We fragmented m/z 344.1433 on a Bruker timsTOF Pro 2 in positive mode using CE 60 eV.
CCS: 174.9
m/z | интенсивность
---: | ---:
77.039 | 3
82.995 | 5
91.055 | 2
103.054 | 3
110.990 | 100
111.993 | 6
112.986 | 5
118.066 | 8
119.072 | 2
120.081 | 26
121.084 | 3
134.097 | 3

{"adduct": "[M+H]+", "neutral_mass": "343.1354", "precursor_ion": "C18H22N3O2S+", "fragments": "120.081 C8H10N+, 118.066 C8H8N+, 110.990 C5H3OS+, 82.995 C4H3S+", "diagnostic_ions": "77.039 = phenyl", "formula": "C18H21N3O2S", "rdbe": "10", "groups": "amide, aniline nitrogen, benzene ring, piperazine, thiophene", "smiles": "CC1CN(C(=O)CNC(=O)c2cccs2)CCN1c1ccccc1", "name": "N-[2-(3-methyl-4-phenylpiperazin-1-yl)-2-oxoethyl]thiophene-2-carboxamide"}
